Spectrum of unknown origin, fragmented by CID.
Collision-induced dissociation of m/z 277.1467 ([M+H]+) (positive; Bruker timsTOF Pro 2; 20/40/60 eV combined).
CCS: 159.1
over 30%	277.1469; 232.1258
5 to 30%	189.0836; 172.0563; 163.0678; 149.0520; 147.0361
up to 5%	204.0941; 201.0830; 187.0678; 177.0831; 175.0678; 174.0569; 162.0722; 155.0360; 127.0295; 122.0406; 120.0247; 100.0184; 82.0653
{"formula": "C14H17FN4O", "smiles": "N#Cc1c(F)cccc1N1CCCN(CC(N)=O)CC1"}
